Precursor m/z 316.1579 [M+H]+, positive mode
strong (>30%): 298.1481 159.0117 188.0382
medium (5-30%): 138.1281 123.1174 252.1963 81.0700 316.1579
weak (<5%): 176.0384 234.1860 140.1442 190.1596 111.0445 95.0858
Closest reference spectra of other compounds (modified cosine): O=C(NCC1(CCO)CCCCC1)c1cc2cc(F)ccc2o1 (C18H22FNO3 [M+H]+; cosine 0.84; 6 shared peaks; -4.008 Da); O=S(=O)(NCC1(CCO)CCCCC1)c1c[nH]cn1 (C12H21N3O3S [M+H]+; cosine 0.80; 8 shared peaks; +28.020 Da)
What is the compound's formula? C15H25NO4S
Parent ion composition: C15H26NO4S+
Which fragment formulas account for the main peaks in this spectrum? 298.1481 C15H24NO3S+; 188.0382 C7H10NO3S+; 159.0117 C6H7O3S+
Structure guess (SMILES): Cc1cc(S(=O)(=O)NCC2(CCO)CCCCC2)c(C)o1
Which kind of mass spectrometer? Bruker timsTOF Pro 2
Which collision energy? 20 eV
CCS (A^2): 172.1
